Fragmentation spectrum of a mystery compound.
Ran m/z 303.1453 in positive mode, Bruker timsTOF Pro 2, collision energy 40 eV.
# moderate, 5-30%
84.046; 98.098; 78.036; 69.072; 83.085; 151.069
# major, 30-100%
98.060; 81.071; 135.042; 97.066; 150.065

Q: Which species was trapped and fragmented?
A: [M+H]+
Q: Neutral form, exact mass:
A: 302.1379
Q: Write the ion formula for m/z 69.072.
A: C5H9+
Q: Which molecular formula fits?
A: C15H18N4O3
Q: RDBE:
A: 9
Q: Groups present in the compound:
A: lactam, methoxy, pyridine
Q: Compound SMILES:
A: COc1ncccc1-c1noc(C2(C(C)C)CNC(=O)C2)n1
Q: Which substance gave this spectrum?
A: 4-[3-(2-methoxypyridin-3-yl)-1,2,4-oxadiazol-5-yl]-4-(propan-2-yl)pyrrolidin-2-one
